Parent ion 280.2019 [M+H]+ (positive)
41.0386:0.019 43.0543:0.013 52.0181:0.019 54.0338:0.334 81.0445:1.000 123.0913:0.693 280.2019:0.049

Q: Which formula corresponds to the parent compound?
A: C15H25N3O2
Q: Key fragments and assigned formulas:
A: 123.0913 C7H11N2+, 81.0445 C4H5N2+, 54.0338 C3H4N+
Q: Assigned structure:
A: CC(C)n1cc(CN2CCCC(CCC(=O)O)C2)cn1
Q: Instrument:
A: Orbitrap ID-X, MSn scans merged into one pseudo-MS2
Q: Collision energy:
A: stepped or merged NCE 20/30/40/60
